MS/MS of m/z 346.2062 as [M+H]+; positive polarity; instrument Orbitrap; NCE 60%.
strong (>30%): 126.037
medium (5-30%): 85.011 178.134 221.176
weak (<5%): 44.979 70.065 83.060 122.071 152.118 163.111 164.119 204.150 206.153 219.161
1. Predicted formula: C18H27N5S
2. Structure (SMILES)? Cc1nc(C)c(CN2CCN(c3ccc(C(C)(C)C)nn3)CC2)s1
